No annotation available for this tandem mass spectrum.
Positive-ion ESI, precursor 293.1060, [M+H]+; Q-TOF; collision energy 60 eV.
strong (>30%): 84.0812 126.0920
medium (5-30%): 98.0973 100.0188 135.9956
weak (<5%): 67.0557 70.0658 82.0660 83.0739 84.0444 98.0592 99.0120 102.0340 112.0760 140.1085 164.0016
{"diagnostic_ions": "84.0812 = tetrahydropyridinium (piperidine type)", "formula": "C15H17ClN2O2", "smiles": "CC1CCCN(C(=O)COc2ccc(C#N)c(Cl)c2)C1"}
